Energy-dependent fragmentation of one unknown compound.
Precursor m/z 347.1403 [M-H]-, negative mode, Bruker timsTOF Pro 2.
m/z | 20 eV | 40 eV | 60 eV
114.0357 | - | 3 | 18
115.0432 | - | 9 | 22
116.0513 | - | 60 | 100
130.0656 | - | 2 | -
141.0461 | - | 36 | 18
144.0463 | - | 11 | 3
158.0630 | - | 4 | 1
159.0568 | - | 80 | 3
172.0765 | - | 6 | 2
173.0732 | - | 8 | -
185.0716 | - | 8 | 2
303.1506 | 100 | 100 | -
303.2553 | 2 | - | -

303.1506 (C20H19N2O-) rules the low-energy spectrum, and 116.0513 (C8H6N-) rules the high-energy one.
1. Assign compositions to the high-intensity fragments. 303.1506 C20H19N2O-, 159.0568 C9H7N2O-, 144.0463 C9H6NO-, 141.0461 C9H5N2-, 116.0513 C8H6N-, 115.0432 C8H5N-, 114.0357 C8H4N-
2. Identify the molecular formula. C21H20N2O3
3. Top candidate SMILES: O=C(c1cccc2cc[nH]c12)N1CCC(C(=O)O)(c2ccccc2)CC1
4. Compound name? 1-(1H-indole-7-carbonyl)-4-phenylpiperidine-4-carboxylic acid
